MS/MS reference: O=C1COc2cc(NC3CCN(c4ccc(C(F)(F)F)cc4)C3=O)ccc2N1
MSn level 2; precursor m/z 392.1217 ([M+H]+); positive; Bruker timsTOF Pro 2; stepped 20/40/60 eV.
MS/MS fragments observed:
164.059 = 100, 191.082 = 36, 392.123 = 30 C19H17F3N3O3+, 174.053 = 24 C8H7F3N+, 136.064 = 20, 135.056 = 18, 231.077 = 7 C12H11N2O3+, 108.069 = 3, 94.053 = 3, 123.056 = 2
80.051 = 2, 203.046 = 2 C10H7N2O3+, 95.037 = 2
CCS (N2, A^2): 198.3
